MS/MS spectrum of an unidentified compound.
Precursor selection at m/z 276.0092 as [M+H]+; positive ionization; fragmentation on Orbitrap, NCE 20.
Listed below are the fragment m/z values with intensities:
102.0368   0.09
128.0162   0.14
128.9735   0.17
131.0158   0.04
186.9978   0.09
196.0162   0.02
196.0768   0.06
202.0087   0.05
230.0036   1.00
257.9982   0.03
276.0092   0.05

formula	C10H10ClNO4S
smiles	O=C(NC1(C(=O)O)CCSC1)c1ccc(Cl)o1
